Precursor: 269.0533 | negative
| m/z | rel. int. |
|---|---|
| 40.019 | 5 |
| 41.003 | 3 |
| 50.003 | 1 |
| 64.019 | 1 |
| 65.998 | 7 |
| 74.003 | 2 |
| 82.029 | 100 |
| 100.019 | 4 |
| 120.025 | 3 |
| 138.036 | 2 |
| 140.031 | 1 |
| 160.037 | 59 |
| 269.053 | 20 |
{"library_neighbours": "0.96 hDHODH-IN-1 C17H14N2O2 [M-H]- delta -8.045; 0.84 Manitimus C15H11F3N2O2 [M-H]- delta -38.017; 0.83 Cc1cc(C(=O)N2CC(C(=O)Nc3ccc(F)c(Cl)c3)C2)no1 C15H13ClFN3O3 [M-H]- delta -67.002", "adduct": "[M-H]-", "formula": "C12H9F3N2O2", "precursor_ion": "C12H8F3N2O2-", "fragments": "160.037 C7H5F3N-; 82.029 C4H4NO-; 65.998 C3NO-", "rdbe": "8", "class": "Benzene and substituted derivatives / Anilides", "smiles": "FC(F)(F)c1ccc(NC(=O)c2cnoc2C)cc1", "name": "leflunomide", "instrument": "Orbitrap ID-X, MSn scans merged into one pseudo-MS2", "collision_energy": "NCE 20/30/40/60 merged"}
